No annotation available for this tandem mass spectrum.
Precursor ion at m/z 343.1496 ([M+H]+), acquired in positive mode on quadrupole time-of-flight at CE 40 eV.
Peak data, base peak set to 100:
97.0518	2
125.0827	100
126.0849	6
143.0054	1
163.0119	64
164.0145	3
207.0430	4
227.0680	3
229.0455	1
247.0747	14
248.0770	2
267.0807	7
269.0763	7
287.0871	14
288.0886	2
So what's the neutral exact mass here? 342.1416. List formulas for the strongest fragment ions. 287.0871 C10H10F3N6O+; 267.0807 C10H9F2N6O+; 247.0747 C10H8FN6O+; 163.0119 C5H2F3N2O+; 125.0827 C5H9N4+. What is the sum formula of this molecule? C14H17F3N6O. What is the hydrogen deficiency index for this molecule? 8. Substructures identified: amide, pyrazole, trifluoromethyl. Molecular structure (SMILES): CC(C)(C)n1ncc(C(=O)Nc2nncn2C2CC2)c1C(F)(F)F. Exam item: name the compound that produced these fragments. 1-tert-butyl-N-(4-cyclopropyl-4H-1,2,4-triazol-3-yl)-5-(trifluoromethyl)-1H-pyrazole-4-carboxamide.
